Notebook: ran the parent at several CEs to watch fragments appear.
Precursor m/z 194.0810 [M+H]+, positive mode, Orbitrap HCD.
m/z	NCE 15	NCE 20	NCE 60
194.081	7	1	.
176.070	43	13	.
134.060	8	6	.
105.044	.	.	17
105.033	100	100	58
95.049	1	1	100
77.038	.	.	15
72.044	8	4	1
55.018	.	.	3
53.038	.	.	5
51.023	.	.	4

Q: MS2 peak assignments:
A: 176.070 C10H10NO2+; 105.033 C7H5O+; 77.038 C6H5+
Q: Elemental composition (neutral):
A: C10H11NO3
Q: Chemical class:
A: Benzenoids > Benzene and substituted derivatives
Q: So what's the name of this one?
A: Betamipron
Q: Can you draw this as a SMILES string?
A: O=C(O)CCNC(=O)c1ccccc1
